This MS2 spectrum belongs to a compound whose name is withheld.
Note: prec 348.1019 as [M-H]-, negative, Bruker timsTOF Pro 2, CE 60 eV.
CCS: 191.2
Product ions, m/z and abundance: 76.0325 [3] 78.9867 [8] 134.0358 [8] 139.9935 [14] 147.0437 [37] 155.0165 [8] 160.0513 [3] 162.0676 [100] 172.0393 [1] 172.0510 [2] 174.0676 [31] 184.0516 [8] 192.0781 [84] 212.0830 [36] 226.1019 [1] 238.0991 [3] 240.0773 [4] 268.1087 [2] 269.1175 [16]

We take [M-H]-, so the intact neutral weighs 348.1019 + 1.0073 = 349.1092 Da.
86 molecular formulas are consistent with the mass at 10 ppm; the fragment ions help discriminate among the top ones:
C16H19N3O4S -1.3 ppm, 100%
C15H17FN5O2P -3.5 ppm, 100%
C15H22F2NO2PS +4.2 ppm, 100%
Rather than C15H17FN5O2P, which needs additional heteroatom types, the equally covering C16H19N3O4S is selected (-1.3 ppm, RDBE 9).
My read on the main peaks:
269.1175 C15H15N3O2-, loss of CH3O2S
212.0830 C12H10N3O-, loss of C4H8O3S
192.0781 C9H10N3O2-, loss of C7H8O2S
174.0676 C9H8N3O-, loss of C7H10O3S
162.0676 C8H8N3O-, loss of C8H10O3S
Each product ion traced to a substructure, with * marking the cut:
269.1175 *c1ccc(C(=O)Nc2cc(C3CCOCC3)[nH]n2)cc1
192.0781 *C(=O)Nc1cc(C2CCOCC2)[nH]n1
Taken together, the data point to CS(=O)(=O)c1ccc(C(=O)Nc2cc(C3CCOCC3)[nH]n2)cc1 (C16H19N3O4S).
